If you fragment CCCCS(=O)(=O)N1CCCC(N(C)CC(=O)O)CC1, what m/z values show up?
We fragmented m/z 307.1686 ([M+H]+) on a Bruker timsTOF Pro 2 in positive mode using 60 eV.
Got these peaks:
**strong (>30%)** 82.066 [C5H8N+]	96.081 [C6H10N+]	98.097 [C6H12N+]
**medium (5-30%)** 68.051 [C4H6N+]	69.058 [C4H7N+]	70.066 [C4H8N+]	79.055 [C6H7+]	97.089 [C6H11N+]
**weak (<5%)** 77.039 [C6H5+]	81.071 [C6H9+]	94.065 [C6H8N+]
